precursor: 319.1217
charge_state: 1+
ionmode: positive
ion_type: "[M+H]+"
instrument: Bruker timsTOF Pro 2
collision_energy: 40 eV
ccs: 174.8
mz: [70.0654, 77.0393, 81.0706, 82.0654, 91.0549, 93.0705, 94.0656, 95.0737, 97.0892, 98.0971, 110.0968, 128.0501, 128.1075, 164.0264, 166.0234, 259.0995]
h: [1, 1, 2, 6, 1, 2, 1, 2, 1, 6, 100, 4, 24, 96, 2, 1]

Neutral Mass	318.1135
Precursor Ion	C17H20ClN2O2+
Fragments	164.0264 C9H7ClN+, 128.1075 C7H14NO+, 110.0968 C7H12N+, 98.0971 C6H12N+, 82.0654 C5H8N+
Formula	C17H19ClN2O2
Rdbe	9
Groups	amide, alcohol, benzene ring, indole, piperidine, aryl chloride
Name	rac-2-(6-chloro-1H-indol-3-yl)-1-[(1R,6S)-1-(hydroxymethyl)-2-azabicyclo[4.1.0]heptan-2-yl]ethan-1-one
Smiles	O=C(Cc1c[nH]c2cc(Cl)ccc12)N1CCCC2CC21CO
